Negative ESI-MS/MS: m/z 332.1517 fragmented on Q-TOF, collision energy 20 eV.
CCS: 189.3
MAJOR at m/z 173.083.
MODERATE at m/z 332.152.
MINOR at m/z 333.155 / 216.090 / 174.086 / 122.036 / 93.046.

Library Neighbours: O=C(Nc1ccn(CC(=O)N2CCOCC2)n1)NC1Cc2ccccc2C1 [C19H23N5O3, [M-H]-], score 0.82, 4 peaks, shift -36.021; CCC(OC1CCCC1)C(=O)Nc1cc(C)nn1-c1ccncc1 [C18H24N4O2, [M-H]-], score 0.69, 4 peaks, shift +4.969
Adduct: [M-H]-
Formula: C19H19N5O
Fragments: 173.083 C9H9N4-; 122.036 C5H4N3O-
Smiles: Cc1cc(NC(=O)NC2Cc3ccccc3C2)n(-c2ccccn2)n1
